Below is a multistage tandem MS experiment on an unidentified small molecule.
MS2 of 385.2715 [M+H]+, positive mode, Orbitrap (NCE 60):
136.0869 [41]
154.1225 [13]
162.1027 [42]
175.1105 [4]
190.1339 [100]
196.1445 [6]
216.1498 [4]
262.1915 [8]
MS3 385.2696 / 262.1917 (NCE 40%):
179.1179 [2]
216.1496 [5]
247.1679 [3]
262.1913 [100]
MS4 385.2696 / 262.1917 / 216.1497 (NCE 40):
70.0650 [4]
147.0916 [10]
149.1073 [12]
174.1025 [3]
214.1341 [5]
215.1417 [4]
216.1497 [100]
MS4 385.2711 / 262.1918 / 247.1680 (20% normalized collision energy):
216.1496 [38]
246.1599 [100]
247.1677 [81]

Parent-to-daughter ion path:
C21H33N6O+, minus C6H9N3 gives C15H24N3O+, minus C2H6O gives C13H18N3+
C21H33N6O+, minus C6H9N3 gives C15H24N3O+, minus CH3 gives C14H21N3O+
- So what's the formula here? C21H32N6O
- Deduced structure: C1(Nc2cc(COC)nc(C(C)(C)C)n2)CCCN(c2cc(CC)ncn2)C1
